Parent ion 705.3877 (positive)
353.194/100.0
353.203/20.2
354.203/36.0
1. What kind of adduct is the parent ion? [2M+H]+
2. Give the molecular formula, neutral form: C20H24N4O2
3. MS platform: Bruker timsTOF Pro 2
4. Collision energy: 20 eV
5. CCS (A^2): 258.4
